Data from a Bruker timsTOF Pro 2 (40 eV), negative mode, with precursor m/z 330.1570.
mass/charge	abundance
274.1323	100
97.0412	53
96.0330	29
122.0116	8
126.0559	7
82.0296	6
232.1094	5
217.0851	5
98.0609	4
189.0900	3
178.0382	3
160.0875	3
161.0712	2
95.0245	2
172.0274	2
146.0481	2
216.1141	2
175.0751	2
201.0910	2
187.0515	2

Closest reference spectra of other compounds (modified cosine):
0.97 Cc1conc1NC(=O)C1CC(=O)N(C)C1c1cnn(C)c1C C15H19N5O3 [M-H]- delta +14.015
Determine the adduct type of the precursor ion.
[M-H]-
Give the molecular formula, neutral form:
C16H21N5O3
Which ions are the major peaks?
274.1323 C13H16N5O2-; 232.1094 C12H14N3O2-; 126.0559 C6H8NO2-; 97.0412 C4H5N2O-; 82.0296 C4H4NO-
What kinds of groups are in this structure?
amide, lactam, pyrazole
Enter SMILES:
CCN1C(=O)CC(C(=O)Nc2nocc2C)C1c1cnn(C)c1C
